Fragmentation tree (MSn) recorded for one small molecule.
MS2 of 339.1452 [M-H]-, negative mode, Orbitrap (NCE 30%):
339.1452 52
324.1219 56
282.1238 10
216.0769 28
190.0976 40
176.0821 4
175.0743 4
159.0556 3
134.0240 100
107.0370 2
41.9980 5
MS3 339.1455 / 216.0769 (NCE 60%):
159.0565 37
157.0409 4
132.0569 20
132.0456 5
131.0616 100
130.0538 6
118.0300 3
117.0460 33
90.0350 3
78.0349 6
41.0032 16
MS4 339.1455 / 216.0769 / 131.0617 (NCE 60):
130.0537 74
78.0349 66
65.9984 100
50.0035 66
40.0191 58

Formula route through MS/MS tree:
C18H19N4O3-, minus C7H9NO gives C11H10N3O2-, minus C3H3NO2 gives C8H7N2-
1. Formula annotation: C18H20N4O3
2. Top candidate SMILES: COc1ccc(NC(=O)Cn2c(C)cc(-c3nnc(C)o3)c2C)cc1
